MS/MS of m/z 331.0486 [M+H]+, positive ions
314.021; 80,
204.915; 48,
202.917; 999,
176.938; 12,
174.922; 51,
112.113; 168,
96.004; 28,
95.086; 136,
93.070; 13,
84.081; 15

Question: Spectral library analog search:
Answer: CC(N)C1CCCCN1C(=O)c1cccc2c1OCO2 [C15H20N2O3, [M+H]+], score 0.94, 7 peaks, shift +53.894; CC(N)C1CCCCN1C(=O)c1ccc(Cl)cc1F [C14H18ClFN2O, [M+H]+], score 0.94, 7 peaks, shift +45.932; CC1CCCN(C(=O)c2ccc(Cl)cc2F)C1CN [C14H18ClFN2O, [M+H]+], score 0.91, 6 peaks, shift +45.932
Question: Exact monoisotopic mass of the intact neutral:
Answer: 330.0401
Question: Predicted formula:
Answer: C13H19BrN2OS
Question: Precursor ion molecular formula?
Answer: C13H20BrN2OS+
Question: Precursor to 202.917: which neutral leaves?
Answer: C7H16N2
Question: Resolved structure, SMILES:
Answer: s1c(C)cc(C(=O)N2CCCCC2C(C)N)c1Br
Question: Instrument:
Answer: Bruker timsTOF Pro 2
Question: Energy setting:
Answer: 40 eV
Question: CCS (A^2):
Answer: 168.0
